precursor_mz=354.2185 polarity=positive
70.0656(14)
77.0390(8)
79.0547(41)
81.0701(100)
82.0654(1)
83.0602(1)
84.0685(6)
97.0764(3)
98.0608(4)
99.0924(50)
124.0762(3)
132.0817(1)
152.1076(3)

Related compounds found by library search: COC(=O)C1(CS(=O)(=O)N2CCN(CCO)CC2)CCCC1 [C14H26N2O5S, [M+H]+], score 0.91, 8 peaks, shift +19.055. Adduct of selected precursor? [M+H]+. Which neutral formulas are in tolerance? C12H29FN7O2P (+2.2 ppm), C21H27N3O2 (+2.5 ppm), C18H31ClF3N (+4.3 ppm), C16H25F2N7 (-7.7 ppm); 30 CHNOPSFCl formulas within 10 ppm. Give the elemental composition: C21H27N3O2. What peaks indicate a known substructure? 77.0390 = phenyl. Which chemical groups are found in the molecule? amide, tertiary amine, benzene ring, piperazine. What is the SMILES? O=C(C1CC=CCC1)N1CCN(CC(=O)N2CCc3ccccc32)CC1. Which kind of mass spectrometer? Bruker timsTOF Pro 2. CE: 60 eV. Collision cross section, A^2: 197.9.
